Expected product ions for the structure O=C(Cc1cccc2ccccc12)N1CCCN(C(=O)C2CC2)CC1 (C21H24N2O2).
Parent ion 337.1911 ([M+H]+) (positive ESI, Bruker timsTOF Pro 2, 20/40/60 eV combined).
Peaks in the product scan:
69.034 = 4 C4H5O+, 84.081 = 2 C5H10N+, 101.108 = 47 C5H13N2+, 115.055 = 13, 126.092 = 20 C7H12NO+, 141.070 = 100 C11H9+, 169.134 = 86 C9H17N2O+, 226.123 = 4 C15H16NO+, 269.165 = 36 C17H21N2O+, 337.191 = 42 C21H25N2O2+
